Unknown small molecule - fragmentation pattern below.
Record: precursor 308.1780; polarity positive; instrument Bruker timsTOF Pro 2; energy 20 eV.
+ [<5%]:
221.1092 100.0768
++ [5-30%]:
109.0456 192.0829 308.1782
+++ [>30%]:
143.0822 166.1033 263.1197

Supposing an [M+H]+ ion, M works out to 308.1780 - 1.0073 = 307.1707 Da.
19 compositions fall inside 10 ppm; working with C16H22FN3O2 (+3.6 ppm; RDBE 7).
Top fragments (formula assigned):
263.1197 C14H16FN2O2+, loss of dimethylamine or ethylamine (C2H7N)
221.1092 C12H14FN2O+, loss of C4H9NO
192.0829 C11H11FNO+, loss of C5H12N2O
166.1033 C10H13FN+, loss of C6H10N2O2
143.0822 C6H11N2O2+, loss of C10H12FN
109.0456 C7H6F+, loss of C9H17N3O2; fluorobenzyl
100.0768 C5H10NO+, loss of C11H13FN2O
Interpreted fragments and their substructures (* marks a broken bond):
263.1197 *C(=O)CCNC(=O)N(Cc1ccccc1F)C1CC1
221.1092 *CNC(=O)N(Cc1ccccc1F)C1CC1
192.0829 *C(=O)N(Cc1ccccc1F)C1CC1
166.1033 *N(Cc1ccccc1F)C1CC1
It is 3-({cyclopropyl[(2-fluorophenyl)methyl]carbamoyl}amino)-N,N-dimethylpropanamide, C16H22FN3O2; SMILES string CN(C)C(=O)CCNC(=O)N(Cc1ccccc1F)C1CC1.
